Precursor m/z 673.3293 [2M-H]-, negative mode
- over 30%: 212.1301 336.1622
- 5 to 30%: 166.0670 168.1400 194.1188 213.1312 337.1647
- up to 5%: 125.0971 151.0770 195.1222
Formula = C18H24FNO4
Smiles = CC(CC(=O)O)(CC(C)C)C(=O)N1CCOc2cc(F)ccc2C1
Instrument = Bruker timsTOF Pro 2
Collision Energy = stepped 20/40/60 eV
Ccs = 255.0
